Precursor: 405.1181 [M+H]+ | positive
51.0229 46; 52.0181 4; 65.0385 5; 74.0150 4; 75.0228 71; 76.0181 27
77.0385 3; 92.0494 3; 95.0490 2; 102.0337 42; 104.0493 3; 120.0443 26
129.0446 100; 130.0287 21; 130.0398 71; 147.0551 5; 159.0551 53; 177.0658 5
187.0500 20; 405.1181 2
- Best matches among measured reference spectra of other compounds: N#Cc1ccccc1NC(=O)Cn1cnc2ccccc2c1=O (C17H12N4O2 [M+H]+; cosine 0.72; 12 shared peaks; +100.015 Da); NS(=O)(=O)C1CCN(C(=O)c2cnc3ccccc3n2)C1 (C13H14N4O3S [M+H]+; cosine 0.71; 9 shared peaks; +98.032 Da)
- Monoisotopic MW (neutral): 404.1096
- Candidate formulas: C14H27ClFN2O4PS (+1.6 ppm), C19H15F3N4O3 (+3.0 ppm), C18H26Cl2N2O2S (+4.0 ppm); 100 CHNOPSFCl formulas within 5 ppm
- MolecularFormula: C19H15F3N4O3
- Assigned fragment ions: 159.0551 C9H7N2O+, 129.0446 C8H5N2+, 102.0337 C7H4N+
- Structure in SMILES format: O=C(Cn1cnc2ccccc2c1=O)N1CC(Oc2ccnc(C(F)(F)F)c2)C1
- Instrument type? Orbitrap ID-X, MSn scans merged into one pseudo-MS2
- CE: NCE 20/30/40/60 merged
